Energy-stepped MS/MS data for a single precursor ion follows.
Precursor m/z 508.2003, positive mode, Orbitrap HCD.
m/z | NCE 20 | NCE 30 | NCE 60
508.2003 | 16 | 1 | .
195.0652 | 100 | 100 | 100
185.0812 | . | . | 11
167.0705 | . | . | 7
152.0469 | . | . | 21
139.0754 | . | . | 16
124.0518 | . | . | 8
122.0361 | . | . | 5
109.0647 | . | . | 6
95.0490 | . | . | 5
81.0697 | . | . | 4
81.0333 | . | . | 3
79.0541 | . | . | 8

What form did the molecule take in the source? [M+H]+
Chemical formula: C26H29N5O4S
Give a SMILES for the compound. COc1cc(C(=O)Nc2ccccc2-c2cn3c(CN4CCNCC4)csc3n2)cc(OC)c1OC
